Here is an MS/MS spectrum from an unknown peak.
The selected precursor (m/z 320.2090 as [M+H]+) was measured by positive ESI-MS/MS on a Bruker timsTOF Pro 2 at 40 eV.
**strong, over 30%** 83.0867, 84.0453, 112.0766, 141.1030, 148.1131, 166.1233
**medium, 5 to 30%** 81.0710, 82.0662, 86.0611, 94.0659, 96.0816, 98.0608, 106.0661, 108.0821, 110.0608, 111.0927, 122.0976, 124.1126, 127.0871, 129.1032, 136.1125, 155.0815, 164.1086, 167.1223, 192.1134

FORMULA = C16H25N5O2
GROUPS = amide; pyrrolidine
SMILES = C1CCC(Cn2nnc(C(=O)N3CCC(CC(N)=O)C3)c2C)C1
